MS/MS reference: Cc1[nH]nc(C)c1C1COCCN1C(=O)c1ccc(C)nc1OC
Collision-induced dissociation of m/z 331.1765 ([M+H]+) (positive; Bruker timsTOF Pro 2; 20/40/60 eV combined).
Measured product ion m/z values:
>30% | 150.055 [C8H8NO2+]
5-30% | 193.097 [C10H13N2O2+]	331.177 [C17H23N4O3+]	149.071 [C8H9N2O+]	92.050 [C6H6N+]	120.045 [C7H6NO+]
<5% | 139.087 [C7H11N2O+]	94.066 [C6H8N+]	235.108 [C12H15N2O3+]	122.060 [C7H8NO+]
Collision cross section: 182.0
